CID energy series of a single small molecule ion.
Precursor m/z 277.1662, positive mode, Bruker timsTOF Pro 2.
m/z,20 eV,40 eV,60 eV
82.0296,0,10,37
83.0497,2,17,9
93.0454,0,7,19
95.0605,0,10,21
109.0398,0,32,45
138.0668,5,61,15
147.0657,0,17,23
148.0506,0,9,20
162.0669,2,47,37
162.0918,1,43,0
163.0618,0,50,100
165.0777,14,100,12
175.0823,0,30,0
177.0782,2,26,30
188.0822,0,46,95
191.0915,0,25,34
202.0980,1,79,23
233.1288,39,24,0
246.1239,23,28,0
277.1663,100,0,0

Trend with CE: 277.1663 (C14H21N4O2+) dominant early, 163.0618 (C7H7N4O+) dominant late.
adduct: [M+H]+
fragments: 246.1239 C13H16N3O2+, 202.0980 C11H12N3O+, 188.0822 C10H10N3O+, 177.0782 C8H9N4O+, 165.0777 C7H9N4O+, 163.0618 C7H7N4O+, 162.0669 C8H8N3O+, 148.0506 C7H6N3O+
formula: C14H20N4O2
smiles: C1(CCN(C)c2ncnc3onc(C)c23)CCOCC1
